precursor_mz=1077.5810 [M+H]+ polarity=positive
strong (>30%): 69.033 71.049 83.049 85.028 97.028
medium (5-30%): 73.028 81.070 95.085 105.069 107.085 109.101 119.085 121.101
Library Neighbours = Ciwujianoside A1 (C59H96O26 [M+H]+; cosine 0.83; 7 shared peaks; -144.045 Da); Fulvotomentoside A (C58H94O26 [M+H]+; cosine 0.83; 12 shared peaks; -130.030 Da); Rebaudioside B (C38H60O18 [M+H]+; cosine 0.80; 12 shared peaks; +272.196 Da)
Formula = C53H88O22
Fragments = 97.028 C5H5O2+; 85.028 C4H5O2+; 83.049 C5H7O+; 71.049 C4H7O+; 69.033 C4H5O+
Rdbe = 10
Class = Prenol lipids / Triterpenoids
Np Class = Terpenoids / Triterpenoids
Name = ardisicrenoside A
Smiles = OC1CC2(C)C3(C)CCC4C(C)(C)C(OC5OCC(OC6OC(CO)C(O)C(O)C6OC6OC(C)C(O)C(O)C6O)C(O)C5OC5OC(CO)C(O)C(O)C5O)CCC4(C)C3CCC23OCC12CCC(C)(CO)CC23
Main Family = Primulaceae
Instrument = Orbitrap ID-X
Collision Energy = NCE 60
